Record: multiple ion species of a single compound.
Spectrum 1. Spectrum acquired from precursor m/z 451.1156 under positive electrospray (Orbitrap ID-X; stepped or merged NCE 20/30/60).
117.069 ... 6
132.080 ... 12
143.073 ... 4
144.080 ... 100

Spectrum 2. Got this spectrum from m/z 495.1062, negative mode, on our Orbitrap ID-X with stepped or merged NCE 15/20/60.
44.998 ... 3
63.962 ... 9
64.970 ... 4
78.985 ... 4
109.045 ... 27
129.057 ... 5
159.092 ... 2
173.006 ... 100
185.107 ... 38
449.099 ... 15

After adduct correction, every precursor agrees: 450.1083 from 451.1156 as [M+H]+; 450.1080 from 495.1062 as [M+HCOO]-.
Molecular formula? C21H23FN2O4S2
Which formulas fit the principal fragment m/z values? from the [M+H]+ precursor, 144.080 C10H10N+; 143.073 C10H9N+; 132.080 C9H10N+
2D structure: Cc1cc(S(=O)(=O)C2CS(=O)(=O)CC2NCCc2c[nH]c3ccccc23)ccc1F
